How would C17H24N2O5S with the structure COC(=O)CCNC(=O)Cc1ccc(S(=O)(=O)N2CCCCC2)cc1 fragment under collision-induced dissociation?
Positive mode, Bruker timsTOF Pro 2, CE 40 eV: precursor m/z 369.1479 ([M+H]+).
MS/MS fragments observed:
strong (>30%): 84.0804 [C5H10N+] 146.0605 [C9H8NO+] 174.1281 180.9957 [C8H5O3S+] 266.0845 [C13H16NO3S+]
medium (5-30%): 72.0441 [C3H6NO+] 91.0542 [C7H7+] 104.0704 [C4H10NO2+] 117.0333 [C8H5O+] 133.0282 188.0711 [C11H10NO2+] 220.0974 [C12H14NO3+]
